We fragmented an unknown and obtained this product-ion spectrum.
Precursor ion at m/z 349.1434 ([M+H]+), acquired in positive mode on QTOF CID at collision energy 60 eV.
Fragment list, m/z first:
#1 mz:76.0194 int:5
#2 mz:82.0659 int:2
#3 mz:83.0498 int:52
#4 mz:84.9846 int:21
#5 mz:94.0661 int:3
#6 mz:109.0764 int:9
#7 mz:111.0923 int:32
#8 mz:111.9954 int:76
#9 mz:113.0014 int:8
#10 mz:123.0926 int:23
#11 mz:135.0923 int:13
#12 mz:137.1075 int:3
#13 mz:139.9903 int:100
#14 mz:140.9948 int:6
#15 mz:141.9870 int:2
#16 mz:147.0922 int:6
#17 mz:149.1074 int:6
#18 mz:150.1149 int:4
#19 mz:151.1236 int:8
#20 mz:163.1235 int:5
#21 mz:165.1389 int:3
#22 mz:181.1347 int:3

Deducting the [M+H]+ adduct from the precursor gives 349.1434 - 1.0073 = 348.1361 Da.
Mass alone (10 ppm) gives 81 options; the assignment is C17H21ClN4O2, error +2.4 ppm, RDBE 9.
With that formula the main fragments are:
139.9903 C6H3ClNO+, loss of C11H19N3O
135.0923 C8H11N2+, loss of C9H11ClN2O2
123.0926 C7H11N2+, loss of C10H11ClN2O2
111.9954 C5H3ClN+, loss of C12H19N3O2
111.0923 C6H11N2+, loss of C11H11ClN2O2
109.0764 C6H9N2+, loss of C11H13ClN2O2
83.0498 C5H7O+, loss of C12H15ClN4O
Bond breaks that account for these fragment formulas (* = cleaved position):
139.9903 *C(=O)c1ccncc1Cl
123.0926 *C(*)c1c(C)nn(C)c1C
111.9954 *c1ccncc1Cl
111.0923 *c1c(C)nn(C)c1C
Solution: 3-chloro-N-{[(2S,3R)-2-(1,3,5-trimethyl-1H-pyrazol-4-yl)oxolan-3-yl]methyl}pyridine-4-carboxamide (C17H21ClN4O2), SMILES Cc1nn(C)c(C)c1C1OCCC1CNC(=O)c1ccncc1Cl.
